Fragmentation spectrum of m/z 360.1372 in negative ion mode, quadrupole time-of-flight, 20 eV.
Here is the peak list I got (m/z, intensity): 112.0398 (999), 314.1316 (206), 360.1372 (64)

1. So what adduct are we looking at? [M+HCOO]-
2. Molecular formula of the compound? C14H19F2N3O3
3. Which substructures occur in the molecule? amide, lactam
4. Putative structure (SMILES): CNC(=O)C1CC(=O)N(C2CN(C(=O)C3CC(F)(F)C3)C2)C1
